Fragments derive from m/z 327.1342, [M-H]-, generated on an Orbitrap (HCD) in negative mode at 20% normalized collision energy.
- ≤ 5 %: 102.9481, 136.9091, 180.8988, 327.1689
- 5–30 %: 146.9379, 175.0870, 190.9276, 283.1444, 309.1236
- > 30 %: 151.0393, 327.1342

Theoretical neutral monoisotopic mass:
328.1423
What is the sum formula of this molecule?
C18H20N2O4
Name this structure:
6-{[4-(2-oxo-1-pyrrolidinyl)anilino]carbonyl}-3-cyclohexene-1-carboxylic acid
Elucidated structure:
c1cc(NC(=O)C2CC=CCC2C(=O)O)ccc1N1CCCC1=O
